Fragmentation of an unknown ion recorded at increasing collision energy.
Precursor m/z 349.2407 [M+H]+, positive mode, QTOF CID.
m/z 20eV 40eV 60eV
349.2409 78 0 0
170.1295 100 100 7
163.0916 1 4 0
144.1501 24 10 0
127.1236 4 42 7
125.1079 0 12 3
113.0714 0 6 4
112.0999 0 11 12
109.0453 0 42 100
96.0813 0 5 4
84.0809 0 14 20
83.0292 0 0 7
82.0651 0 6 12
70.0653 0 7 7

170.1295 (C8H16N3O+) dominates at low energy and 109.0453 (C7H6F+) at high energy.
1. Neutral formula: C19H29FN4O
2. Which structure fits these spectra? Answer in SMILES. CN1CCN(C)C(CNC(=O)NC(c2ccc(F)cc2)C2CCC2)C1
3. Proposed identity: 1-[cyclobutyl(4-fluorophenyl)methyl]-3-[(1,4-dimethylpiperazin-2-yl)methyl]urea
